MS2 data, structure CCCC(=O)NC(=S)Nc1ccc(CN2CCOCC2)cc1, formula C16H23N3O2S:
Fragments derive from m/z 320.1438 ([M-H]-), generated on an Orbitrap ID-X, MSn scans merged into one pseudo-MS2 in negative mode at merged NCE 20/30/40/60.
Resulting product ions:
41.998; 18 <CNO->
57.975; 9 <CNS->
86.060; 100 <C4H8NO->
130.054; 47 <C8H6N2->
175.100; 23 <C11H13NO->
216.114; 54
261.160; 32
320.143; 10 <C16H22N3O2S->
